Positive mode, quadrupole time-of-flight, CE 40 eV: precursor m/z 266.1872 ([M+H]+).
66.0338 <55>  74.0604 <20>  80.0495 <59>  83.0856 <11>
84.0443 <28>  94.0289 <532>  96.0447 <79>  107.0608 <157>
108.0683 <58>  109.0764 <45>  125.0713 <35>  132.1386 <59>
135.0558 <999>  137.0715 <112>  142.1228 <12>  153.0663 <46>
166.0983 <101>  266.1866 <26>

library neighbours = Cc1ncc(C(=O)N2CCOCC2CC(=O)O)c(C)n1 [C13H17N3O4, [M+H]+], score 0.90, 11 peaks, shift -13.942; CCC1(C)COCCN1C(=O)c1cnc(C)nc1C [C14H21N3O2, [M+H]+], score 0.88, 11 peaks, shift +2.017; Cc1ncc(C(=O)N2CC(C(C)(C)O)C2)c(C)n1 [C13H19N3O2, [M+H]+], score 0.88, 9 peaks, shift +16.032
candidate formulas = C7H23N9S (+0.8 ppm), C14H23N3O2 (+3.4 ppm), C7H20FN9O (+9.2 ppm), C11H27N3O2S (-9.3 ppm); 8 CHNOPSFCl formulas within 10 ppm
formula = C14H23N3O2
smiles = Cc1ncc(C(=O)N(C)C(CO)C(C)(C)C)c(C)n1
